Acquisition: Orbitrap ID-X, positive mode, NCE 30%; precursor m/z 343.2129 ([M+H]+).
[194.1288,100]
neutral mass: 342.2056
formula: C19H26N4O2
smiles: Cc1ccc(NC(=O)C(C)Nc2cnn(CC3CCCO3)c2)cc1C
